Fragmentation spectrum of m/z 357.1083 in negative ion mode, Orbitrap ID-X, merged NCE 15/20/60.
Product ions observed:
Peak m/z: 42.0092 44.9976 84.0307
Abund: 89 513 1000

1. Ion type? [M+HCOO]-
2. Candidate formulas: C12H17ClN6O2 (-0.2 ppm), C11H21ClN2O6 (+4.1 ppm), C10H21N2O7P (+4.7 ppm), C15H15F3N2O2 (+4.9 ppm); 27 CHNOPSFCl formulas within 5 ppm
3. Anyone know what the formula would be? C12H17ClN6O2
4. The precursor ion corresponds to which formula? C13H18ClN6O4-
5. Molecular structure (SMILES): CCOc1cc(CNn2nnnc2N)cc(Cl)c1OCC
